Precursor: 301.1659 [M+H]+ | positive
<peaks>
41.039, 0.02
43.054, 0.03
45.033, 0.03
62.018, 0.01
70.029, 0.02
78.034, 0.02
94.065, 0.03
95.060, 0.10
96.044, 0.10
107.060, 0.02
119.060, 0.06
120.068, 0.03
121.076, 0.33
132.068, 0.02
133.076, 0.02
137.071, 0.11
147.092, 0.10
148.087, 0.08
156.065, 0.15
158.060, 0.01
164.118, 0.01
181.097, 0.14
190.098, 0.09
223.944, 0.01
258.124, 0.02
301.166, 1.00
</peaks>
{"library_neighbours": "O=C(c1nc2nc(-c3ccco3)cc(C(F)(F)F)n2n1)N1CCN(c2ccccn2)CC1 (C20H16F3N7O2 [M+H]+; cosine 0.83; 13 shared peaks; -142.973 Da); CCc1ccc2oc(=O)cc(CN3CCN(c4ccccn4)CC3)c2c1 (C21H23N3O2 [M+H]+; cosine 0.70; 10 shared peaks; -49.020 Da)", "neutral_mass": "300.1586", "formula": "C16H20N4O2", "smiles": "CC(C)c1cc(C(=O)N2CCN(c3ccccn3)CC2)no1", "instrument": "Orbitrap ID-X", "collision_energy": "NCE 20/45/60 merged"}
